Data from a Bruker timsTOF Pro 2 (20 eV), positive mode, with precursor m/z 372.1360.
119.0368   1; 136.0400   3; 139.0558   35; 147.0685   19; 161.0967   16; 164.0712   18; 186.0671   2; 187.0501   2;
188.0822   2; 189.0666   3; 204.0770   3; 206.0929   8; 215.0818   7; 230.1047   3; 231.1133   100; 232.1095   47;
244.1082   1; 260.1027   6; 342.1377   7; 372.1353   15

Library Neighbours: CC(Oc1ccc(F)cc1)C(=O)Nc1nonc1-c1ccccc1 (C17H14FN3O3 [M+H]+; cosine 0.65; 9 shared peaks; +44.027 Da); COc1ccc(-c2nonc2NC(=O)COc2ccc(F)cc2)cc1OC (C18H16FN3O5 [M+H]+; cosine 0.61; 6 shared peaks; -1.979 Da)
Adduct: [M+H]+
Neutral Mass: 371.1281
Candidate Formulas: C19H18FN3O4 (+1.6 ppm), C15H25F3NO2PS (-2.3 ppm), C13H19FN7O3P (+4.4 ppm), C13H27Cl2N5OS (-7.0 ppm), C17H17F4N3O2 (+8.2 ppm); 95 CHNOPSFCl formulas within 10 ppm
Formula: C19H18FN3O4
Precursor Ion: C19H19FN3O4+
Fragments: 260.1027 C13H14N3O3+; 206.0929 C10H12N3O2+; 204.0770 C10H10N3O2+; 164.0712 C9H10NO2+; 139.0558 C8H8FO+
Groups: amide; benzene ring; aryl fluoride
Smiles: CCOc1ccc(-c2nonc2NC(=O)C(C)Oc2ccccc2F)cc1
